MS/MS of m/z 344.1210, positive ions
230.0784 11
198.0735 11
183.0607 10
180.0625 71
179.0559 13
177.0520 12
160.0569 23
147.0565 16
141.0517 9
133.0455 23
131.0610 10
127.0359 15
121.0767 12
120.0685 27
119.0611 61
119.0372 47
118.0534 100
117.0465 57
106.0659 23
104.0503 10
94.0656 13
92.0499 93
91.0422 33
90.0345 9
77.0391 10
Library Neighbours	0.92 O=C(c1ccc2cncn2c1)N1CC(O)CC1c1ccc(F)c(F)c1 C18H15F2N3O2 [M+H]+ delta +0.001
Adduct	[M+H]+
Formula	C18H15F2N3O2
Fragments	180.0625 C10H8F2N+, 179.0559 C10H7F2N+, 127.0359 C7H5F2+
Rdbe	12
Smiles	O=C(c1ccc2cncn2c1)N1CC(O)CC1c1cc(F)ccc1F
Instrument	Bruker timsTOF Pro 2
Collision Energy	60 eV
Ccs	177.2
